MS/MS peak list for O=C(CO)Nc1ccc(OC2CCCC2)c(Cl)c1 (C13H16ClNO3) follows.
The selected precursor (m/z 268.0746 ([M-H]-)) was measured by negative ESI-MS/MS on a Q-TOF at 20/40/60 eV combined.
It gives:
268.075 Th / 20 (C13H15ClNO3-); 199.004 Th / 100 (C8H6ClNO3-); 167.986 Th / 57 (C7H3ClNO2-); 140.999 Th / 50; 132.009 Th / 4 (C7H2NO2-)
Collision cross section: 164.7
